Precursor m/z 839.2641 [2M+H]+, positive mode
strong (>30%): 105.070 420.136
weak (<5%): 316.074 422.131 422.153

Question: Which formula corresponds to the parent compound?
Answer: C21H20F3N3OS
Question: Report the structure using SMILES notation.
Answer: Cc1ccc(Cn2nc(C)c3cc(C(=O)N4CC=C(C(F)(F)F)CC4)sc32)cc1
Question: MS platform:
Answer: Bruker timsTOF Pro 2
Question: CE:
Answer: 40 eV
Question: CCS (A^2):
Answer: 289.6
